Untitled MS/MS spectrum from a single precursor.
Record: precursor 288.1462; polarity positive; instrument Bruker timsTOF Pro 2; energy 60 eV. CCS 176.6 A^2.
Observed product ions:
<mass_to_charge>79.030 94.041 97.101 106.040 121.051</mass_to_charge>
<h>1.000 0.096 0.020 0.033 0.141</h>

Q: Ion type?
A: [M+H]+
Q: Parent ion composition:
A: C14H18N5O2+
Q: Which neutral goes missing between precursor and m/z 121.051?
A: C9H13NO2
Q: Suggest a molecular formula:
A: C14H17N5O2
Q: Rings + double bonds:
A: 9
Q: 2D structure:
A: CC1(CNC(=O)c2nc(-c3cnccn3)no2)CCCC1
